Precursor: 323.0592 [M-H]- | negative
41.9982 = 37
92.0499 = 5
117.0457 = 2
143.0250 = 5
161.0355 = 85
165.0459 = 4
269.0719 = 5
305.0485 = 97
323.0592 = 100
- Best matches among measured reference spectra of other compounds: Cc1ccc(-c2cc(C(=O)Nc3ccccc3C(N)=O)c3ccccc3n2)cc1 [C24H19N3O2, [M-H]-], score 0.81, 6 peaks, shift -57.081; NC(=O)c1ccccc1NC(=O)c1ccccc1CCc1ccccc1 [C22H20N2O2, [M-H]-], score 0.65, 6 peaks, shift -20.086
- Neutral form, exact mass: 324.0666
- Which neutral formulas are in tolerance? C9H9FN10OS (-0.2 ppm), C18H13ClN2O2 (-0.2 ppm), C15H16O6S (-0.9 ppm), C11H12F4N4OS (-1.0 ppm); 42 CHNOPSFCl formulas within 5 ppm
- From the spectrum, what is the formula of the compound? C18H13ClN2O2
- Detected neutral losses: H2O (water) to 305.0485
- Which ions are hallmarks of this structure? 41.9982 = cyanate
- List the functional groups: amide; benzene ring; aryl chloride
- SMILES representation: NC(=O)c1ccccc1NC(=O)c1cccc2c(Cl)cccc12
- Known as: N-[2-(aminocarbonyl)phenyl]-5-chloro-1-naphthamide
- MS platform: Orbitrap ID-X, MSn scans merged into one pseudo-MS2
- Collision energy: stepped or merged NCE 20/40/45/60
